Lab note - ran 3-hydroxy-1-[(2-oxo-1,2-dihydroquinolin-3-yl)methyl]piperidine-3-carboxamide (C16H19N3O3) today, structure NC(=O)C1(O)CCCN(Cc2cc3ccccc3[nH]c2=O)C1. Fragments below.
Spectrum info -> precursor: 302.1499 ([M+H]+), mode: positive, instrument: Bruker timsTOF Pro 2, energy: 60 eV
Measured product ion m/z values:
MAJOR (over 30%): 130.0655 | MODERATE (5 to 30%): 77.0393	103.0546	115.0546	128.0501	158.0605 | MINOR (up to 5%): 132.0450	156.0451
CCS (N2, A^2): 168.9
